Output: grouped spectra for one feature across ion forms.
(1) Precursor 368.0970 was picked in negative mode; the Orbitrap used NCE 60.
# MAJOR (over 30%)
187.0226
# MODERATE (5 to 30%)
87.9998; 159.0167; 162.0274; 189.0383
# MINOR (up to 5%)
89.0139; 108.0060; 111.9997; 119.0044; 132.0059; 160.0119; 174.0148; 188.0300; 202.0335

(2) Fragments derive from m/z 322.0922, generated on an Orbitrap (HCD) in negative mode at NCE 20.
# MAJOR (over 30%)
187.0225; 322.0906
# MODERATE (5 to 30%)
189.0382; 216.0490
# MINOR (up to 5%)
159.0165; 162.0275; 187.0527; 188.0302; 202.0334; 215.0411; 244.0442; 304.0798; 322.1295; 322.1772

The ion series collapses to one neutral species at 323.0988 from 368.0970 as [M+HCOO]-; 323.0995 from 322.0922 as [M-H]-.
Formula: C14H12F3N5O
Fragments: from the [M+HCOO]- precursor, 202.0335 C6H3F3N5-, 189.0383 C6H4F3N4-, 187.0226 C6H2F3N4-
Smiles: OC(CNc1ccc2nnc(C(F)(F)F)n2n1)c1ccccc1
